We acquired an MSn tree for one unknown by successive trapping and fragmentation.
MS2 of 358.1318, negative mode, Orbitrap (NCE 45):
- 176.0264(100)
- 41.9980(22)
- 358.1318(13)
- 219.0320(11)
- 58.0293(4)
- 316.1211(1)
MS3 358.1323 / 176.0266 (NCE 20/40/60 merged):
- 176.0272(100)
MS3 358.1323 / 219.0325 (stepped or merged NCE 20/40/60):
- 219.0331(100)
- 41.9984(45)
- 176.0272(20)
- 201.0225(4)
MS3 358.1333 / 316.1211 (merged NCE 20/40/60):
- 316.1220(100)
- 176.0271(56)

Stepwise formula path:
C19H21ClN3O2-, minus C9H14N2O2 gives C10H7ClN-
C19H21ClN3O2-, minus C8H13NO gives C11H8ClN2O-
C19H21ClN3O2-, minus C2H2O gives C17H19ClN3O-
adduct	[M-H]-
formula	C19H22ClN3O2
smiles	CC(=O)NC1CCC(NC(=O)c2cc(-c3ccc(Cl)cc3)c[nH]2)CC1
